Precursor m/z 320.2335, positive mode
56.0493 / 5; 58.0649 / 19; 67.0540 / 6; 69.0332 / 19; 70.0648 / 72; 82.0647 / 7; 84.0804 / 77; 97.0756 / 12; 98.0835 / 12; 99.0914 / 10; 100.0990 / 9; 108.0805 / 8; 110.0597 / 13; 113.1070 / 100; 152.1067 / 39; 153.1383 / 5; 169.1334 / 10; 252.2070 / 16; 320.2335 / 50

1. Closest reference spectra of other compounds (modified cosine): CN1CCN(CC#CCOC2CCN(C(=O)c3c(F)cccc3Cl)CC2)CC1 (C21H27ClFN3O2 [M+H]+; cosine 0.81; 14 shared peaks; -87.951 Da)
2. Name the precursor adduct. [M+H]+
3. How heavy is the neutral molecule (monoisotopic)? 319.2260
4. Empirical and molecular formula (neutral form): C18H29N3O2
5. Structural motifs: amide, tertiary amine, piperidine, piperazine, alkyne
6. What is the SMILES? C1CC1C(=O)N1CCC(OCC#CCN2CCN(C)CC2)CC1
7. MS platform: Orbitrap ID-X
8. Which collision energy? 45% (normalized)
